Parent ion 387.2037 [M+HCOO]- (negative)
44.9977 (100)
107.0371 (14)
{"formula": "C19H26N4O2", "smiles": "CCCCOc1ccc(NC(=O)NCc2cnn3c2CCCC3)cc1", "instrument": "Orbitrap ID-X", "collision_energy": "NCE 60%"}
